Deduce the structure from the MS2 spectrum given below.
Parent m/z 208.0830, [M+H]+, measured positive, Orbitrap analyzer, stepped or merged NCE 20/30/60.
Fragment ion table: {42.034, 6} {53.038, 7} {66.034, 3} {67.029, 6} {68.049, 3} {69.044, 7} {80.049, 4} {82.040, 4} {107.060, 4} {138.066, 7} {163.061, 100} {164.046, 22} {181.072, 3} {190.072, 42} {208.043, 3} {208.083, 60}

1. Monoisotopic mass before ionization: 207.0756
2. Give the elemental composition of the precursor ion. C8H10N5O2+
3. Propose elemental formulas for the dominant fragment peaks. 190.072 C8H8N5O+, 107.060 C6H7N2+, 80.049 C5H6N+
4. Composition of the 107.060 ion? C6H7N2+
5. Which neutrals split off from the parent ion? H2O (water) to 190.072
6. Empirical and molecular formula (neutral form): C8H9N5O2
7. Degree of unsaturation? 7
8. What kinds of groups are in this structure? carboxylic acid; pyrazole
9. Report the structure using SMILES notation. Cc1nn(C)c(-n2cncn2)c1C(=O)O
